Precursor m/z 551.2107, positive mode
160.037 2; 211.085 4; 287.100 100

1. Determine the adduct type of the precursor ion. [2M+Na]+
2. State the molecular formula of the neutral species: C13H16N2O4
3. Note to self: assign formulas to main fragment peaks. 287.100 C13H16N2NaO4+, 211.085 C11H12N2NaO+
4. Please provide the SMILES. COC1(C(=O)O)CCN(C(=O)c2cccc(C)n2)C1
5. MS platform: Bruker timsTOF Pro 2
6. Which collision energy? 40 eV
7. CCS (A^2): 219.5
